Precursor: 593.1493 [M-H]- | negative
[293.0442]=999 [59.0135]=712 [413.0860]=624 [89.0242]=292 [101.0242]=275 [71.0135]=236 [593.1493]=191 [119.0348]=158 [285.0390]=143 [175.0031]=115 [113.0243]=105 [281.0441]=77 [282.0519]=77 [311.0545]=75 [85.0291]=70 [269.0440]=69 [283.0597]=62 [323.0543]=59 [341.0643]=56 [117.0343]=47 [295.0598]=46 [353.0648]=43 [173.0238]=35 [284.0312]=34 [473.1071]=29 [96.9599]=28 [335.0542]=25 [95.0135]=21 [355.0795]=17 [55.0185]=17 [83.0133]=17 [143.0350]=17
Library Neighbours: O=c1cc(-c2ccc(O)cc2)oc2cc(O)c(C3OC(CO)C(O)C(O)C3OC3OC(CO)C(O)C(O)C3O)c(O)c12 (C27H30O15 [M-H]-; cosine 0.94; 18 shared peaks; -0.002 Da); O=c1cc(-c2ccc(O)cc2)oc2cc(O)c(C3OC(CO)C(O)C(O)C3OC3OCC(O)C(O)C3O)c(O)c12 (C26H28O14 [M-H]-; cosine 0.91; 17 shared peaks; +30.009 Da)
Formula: C27H30O15
Neutral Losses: C6H12O6 (a hexose) to 413.0860
Class: Flavonoids / Flavonoid glycosides
Np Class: Shikimates and Phenylpropanoids; Flavonoids; Flavones
Smiles: O=c1cc(-c2ccc(O)cc2)oc2c(C3OC(CO)C(O)C(O)C3OC3OC(CO)C(O)C(O)C3O)c(O)cc(O)c12
Reported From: Cannabis sativa, Trollius ledebouri, Adonis aleppica
Instrument: Orbitrap ID-X
Collision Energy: stepped or merged NCE 20/30/60
